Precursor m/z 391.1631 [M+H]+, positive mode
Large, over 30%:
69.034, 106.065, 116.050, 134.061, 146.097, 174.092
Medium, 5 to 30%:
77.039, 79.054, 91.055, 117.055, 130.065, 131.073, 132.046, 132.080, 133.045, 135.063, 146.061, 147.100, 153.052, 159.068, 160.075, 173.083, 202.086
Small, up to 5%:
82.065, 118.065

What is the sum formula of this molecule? C21H21F3N2O2. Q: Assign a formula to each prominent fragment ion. 202.086 C12H12NO2+; 174.092 C11H12NO+; 146.097 C10H12N+; 131.073 C9H9N+; 116.050 C8H6N+; 106.065 C7H8N+; 91.055 C7H7+; 69.034 C4H5O+. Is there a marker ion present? 91.055 = benzyl/tropylium; 77.039 = phenyl. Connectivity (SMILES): C1CC1C(=O)N(C)c1ccccc1C(=O)NCCc1ccc(C(F)(F)F)cc1. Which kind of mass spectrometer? Bruker timsTOF Pro 2. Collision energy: 60 eV. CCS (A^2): 183.6.
